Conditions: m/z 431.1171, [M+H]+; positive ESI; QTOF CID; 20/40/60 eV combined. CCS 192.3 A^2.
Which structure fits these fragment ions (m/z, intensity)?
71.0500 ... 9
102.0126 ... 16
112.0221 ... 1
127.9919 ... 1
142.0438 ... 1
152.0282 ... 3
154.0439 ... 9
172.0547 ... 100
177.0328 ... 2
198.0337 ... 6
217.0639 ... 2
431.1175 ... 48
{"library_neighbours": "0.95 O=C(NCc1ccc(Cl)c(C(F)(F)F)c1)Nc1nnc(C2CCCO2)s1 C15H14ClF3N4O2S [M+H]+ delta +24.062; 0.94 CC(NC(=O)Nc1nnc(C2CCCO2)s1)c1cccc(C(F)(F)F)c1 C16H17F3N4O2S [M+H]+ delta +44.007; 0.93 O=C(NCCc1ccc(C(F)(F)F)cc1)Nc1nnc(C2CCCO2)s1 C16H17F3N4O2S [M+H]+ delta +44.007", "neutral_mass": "430.1087", "formula": "C18H18F4N4O2S", "groups": "urea, benzene ring, trifluoromethyl, aryl fluoride", "smiles": "O=C(NCC1(c2cc(F)cc(C(F)(F)F)c2)CC1)Nc1nnc(C2CCCO2)s1", "name": "3-({1-[3-fluoro-5-(trifluoromethyl)phenyl]cyclopropyl}methyl)-1-[5-(oxolan-2-yl)-1,3,4-thiadiazol-2-yl]urea"}
